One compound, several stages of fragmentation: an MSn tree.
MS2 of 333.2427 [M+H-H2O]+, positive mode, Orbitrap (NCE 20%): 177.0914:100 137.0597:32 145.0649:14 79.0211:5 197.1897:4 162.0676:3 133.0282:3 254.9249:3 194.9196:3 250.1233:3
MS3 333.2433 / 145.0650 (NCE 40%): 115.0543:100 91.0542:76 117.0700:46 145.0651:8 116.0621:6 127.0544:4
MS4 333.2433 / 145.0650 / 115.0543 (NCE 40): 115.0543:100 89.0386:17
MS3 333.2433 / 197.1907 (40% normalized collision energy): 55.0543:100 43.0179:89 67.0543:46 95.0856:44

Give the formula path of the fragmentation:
C21H33O3+, minus C11H24O2 gives C10H9O+, minus CH2O gives C9H7+
C21H33O3+, minus C8H8O2 gives C13H25O+
Give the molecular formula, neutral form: C21H34O4
Which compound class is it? Benzenoids > Phenols > Methoxyphenols
Natural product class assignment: Polyketides > Aromatic polyketides
Suggested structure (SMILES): CCCCCCCCCC(O)CC(=O)CCc1ccc(O)c(OC)c1
Give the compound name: 10-Gingerol
Typical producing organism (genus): Zingiber
